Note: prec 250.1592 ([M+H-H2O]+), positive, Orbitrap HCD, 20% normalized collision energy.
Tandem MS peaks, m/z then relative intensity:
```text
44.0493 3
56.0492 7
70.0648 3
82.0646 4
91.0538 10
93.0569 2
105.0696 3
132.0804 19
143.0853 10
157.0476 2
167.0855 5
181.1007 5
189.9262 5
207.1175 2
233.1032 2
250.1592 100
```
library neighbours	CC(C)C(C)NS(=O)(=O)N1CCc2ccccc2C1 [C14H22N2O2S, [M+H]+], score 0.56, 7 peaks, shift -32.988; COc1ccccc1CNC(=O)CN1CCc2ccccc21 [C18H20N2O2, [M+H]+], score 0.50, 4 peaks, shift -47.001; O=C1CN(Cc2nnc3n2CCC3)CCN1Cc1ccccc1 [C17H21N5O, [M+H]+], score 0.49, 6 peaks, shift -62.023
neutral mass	267.1623
formula	C18H21NO
fragments	181.1007 C14H13+; 143.0853 C11H11+; 132.0804 C9H10N+; 91.0538 C7H7+; 56.0492 C3H6N+
class	Benzenoids > Benzene and substituted derivatives > Diphenylmethanes
smiles	OC(c1ccccc1)(c1ccccc1)C1CCNCC1
name	Azacyclonol
